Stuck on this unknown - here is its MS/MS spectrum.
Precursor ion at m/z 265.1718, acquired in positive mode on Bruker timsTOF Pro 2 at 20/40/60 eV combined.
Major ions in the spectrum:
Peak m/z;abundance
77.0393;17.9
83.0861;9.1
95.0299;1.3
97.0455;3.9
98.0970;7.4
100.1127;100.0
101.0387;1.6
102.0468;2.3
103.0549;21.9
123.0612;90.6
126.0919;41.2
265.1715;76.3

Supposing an [M+H]+ ion, M works out to 265.1718 - 1.0073 = 264.1645 Da.
Entry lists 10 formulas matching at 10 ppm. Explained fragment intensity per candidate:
C12H22F2N2O2 -1.6 ppm, 53%
C15H21FN2O +2.8 ppm, 100%
C15H24N2S -5.7 ppm, 54%
C18H20N2 +7.1 ppm, 54%
m/z 123.0612 cannot arise from C18H20N2, but from C15H21FN2O it is readily C8H8F+.
Best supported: C15H21FN2O, mass error +2.8 ppm, RDBE 6.
Diagnostic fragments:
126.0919 C7H12NO+, loss of C8H10FN
123.0612 C8H8F+, loss of C7H14N2O
100.1127 C6H14N+, loss of C9H8FNO
98.0970 C6H12N+, loss of C9H10FNO
83.0861 C6H11+, loss of C9H11FN2O
This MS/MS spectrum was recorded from Cc1ccc(CNC(=O)N2CCCCC2C)cc1F, which has the formula C15H21FN2O.
